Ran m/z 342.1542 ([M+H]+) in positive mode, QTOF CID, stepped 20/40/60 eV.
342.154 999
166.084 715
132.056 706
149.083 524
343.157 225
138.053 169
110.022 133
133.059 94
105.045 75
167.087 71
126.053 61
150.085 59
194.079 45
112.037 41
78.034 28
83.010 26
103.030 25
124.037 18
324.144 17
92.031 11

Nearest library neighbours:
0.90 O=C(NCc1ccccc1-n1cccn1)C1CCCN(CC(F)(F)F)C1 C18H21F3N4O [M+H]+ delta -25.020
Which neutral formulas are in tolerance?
C7H20ClF4N9 (+0.9 ppm), C15H18F3N5O (+1.7 ppm), C17H24FNO3S (+2.4 ppm), C18H17F2N5 (+5.0 ppm), C11H25FN5O2PS (+5.5 ppm); 43 CHNOPSFCl formulas within 10 ppm
Determine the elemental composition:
C15H18F3N5O
Proposed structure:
O=C(NCc1nc2cccnc2[nH]1)C1CCCN(CC(F)(F)F)C1
